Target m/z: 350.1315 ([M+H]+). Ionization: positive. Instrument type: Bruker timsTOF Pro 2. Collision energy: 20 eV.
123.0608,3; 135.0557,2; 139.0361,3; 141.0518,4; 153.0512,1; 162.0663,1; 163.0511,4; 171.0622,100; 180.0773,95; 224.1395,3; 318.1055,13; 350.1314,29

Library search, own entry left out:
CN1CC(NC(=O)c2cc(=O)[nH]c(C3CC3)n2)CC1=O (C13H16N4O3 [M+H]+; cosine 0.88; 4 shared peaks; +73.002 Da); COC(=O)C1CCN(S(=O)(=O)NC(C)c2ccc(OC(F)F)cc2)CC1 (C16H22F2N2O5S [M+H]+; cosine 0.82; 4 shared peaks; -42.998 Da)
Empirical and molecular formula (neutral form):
C17H17F2N3O3
Which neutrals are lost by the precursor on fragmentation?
CH4O (methanol) to 318.1055
Annotated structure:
COCC(NC(=O)c1cc(=O)[nH]c(C2CC2)n1)c1ccc(F)c(F)c1
Which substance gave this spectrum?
2-cyclopropyl-N-[1-(3,4-difluorophenyl)-2-methoxyethyl]-6-oxo-1,6-dihydropyrimidine-4-carboxamide
